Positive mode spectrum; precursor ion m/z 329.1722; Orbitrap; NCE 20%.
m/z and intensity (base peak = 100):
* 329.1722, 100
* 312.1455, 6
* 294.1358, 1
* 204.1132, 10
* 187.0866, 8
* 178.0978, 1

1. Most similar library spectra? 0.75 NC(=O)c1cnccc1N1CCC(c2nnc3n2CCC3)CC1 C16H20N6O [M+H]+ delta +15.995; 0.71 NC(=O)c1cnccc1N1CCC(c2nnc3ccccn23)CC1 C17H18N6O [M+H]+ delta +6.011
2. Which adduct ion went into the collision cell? [M+H]+
3. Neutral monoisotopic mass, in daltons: 328.1648
4. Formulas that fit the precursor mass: C16H20N6O2 (+0.5 ppm), C14H29ClO6 (-1.0 ppm), C13H21FN6O3 (-3.0 ppm), C15H30ClFO2S (+3.1 ppm); 21 CHNOPSFCl formulas within 5 ppm
5. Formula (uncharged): C16H20N6O2
6. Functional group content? amide, pyridine, piperidine, pyrazole
7. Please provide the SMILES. CNC(=O)c1ccn(C2CCCN(c3ccncc3C(N)=O)C2)n1
